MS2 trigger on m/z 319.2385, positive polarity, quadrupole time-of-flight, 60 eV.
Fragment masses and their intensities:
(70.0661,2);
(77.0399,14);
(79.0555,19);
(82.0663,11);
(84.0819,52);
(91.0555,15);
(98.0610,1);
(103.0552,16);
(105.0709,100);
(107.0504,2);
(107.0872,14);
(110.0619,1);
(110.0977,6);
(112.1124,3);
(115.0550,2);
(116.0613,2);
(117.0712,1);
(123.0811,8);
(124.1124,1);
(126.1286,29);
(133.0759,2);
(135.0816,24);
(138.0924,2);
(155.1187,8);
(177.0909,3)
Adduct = [M+H]+
Formula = C19H30N2O2
Smiles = Cc1ccc(OCCC(=O)NC2CCN(C(C)C)CC2)cc1C
